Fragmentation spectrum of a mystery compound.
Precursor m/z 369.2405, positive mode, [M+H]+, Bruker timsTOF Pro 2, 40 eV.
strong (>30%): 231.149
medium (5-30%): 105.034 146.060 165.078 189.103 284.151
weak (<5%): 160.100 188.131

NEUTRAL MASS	368.2325
PRECURSOR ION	C20H29N6O+
FRAGMENTS	284.151 C15H18N5O+, 231.149 C14H19N2O+, 165.078 C7H9N4O+, 146.060 C9H8NO+, 105.034 C7H5O+
DIAGNOSTIC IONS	105.034 = benzoyl
FORMULA	C20H28N6O
RDBE	10
GROUPS	amide; tertiary amine; aniline nitrogen; benzene ring; piperazine
SMILES	CC(C)N1CCN(c2ccc(C(=O)Nc3nnc(C4CC4)n3C)cc2)CC1
